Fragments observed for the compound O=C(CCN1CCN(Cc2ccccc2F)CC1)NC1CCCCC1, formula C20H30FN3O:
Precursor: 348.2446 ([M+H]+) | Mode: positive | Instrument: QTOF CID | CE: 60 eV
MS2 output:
70.066 [8](C4H8N+) 83.030 [4] 97.076 [3](C5H9N2+) 98.084 [8](C5H10N2+) 103.055 [2](C8H7+) 109.045 [100](C7H6F+) 123.061 [3](C8H8F+) 162.071 [2](C10H9FN+) 164.087 [9](C10H11FN+) 178.103 [2](C11H13FN+) 207.130 [4](C12H16FN2+)
